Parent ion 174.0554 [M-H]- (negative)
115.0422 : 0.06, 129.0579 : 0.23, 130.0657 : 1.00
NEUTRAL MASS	175.0633
FORMULA	C10H9NO2
RDBE	7
SMILES	[nH]1cc(C(=O)O)c2c(C)cccc12
INSTRUMENT	Orbitrap ID-X
COLLISION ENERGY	60% (normalized)
